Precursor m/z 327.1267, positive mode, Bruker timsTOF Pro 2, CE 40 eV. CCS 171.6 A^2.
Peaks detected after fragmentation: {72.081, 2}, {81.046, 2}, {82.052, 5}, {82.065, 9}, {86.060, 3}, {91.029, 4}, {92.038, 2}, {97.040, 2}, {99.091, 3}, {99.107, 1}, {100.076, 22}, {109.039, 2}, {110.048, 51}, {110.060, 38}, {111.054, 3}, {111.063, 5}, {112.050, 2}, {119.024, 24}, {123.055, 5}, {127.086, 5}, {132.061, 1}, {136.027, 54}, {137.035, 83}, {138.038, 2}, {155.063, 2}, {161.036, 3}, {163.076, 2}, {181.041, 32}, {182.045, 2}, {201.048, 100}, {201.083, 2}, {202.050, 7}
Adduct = [M+H]+
Formula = C14H16F2N4O3
Smiles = CCc1onc(C)c1NC(=O)Nc1cccnc1OCC(F)F
Name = 1-[2-(2,2-difluoroethoxy)pyridin-3-yl]-3-(5-ethyl-3-methyl-1,2-oxazol-4-yl)urea
